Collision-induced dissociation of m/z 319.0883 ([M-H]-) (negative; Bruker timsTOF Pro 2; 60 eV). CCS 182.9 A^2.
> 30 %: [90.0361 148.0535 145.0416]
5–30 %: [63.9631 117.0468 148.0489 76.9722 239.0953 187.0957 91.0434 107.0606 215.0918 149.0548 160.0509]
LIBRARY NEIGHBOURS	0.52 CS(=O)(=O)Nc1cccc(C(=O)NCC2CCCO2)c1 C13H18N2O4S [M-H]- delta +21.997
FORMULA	C14H16N4O3S
FRAGMENTS	239.0953 C13H11N4O-; 117.0468 C7H5N2-; 107.0606 C6H7N2-; 90.0361 C6H4N-; 76.9722 CHO2S-; 63.9631 O2S-
GROUPS	amide; aniline nitrogen; sulfonamide; benzene ring; pyrazole
SMILES	CS(=O)(=O)Nc1cccc(C(=O)Nc2cc3n(n2)CCC3)c1
